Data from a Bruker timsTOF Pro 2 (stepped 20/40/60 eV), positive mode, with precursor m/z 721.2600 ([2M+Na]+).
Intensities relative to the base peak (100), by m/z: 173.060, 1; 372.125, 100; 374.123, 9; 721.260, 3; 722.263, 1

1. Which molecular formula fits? C18H23NO4S
2. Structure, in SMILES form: CCc1oc2ccccc2c1C(=O)N(C)C1CCCC1S(C)(=O)=O
3. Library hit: 2-ethyl-N-(2-methanesulfonylcyclopentyl)-N-methyl-1-benzofuran-3-carboxamide
